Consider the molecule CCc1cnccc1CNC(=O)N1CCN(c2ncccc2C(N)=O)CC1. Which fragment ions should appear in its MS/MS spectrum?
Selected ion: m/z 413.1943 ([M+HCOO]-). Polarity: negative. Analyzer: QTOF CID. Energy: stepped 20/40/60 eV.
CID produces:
>30%: 367.189,205.110. 5-30%: 187.099. <5%: 136.052,118.041.
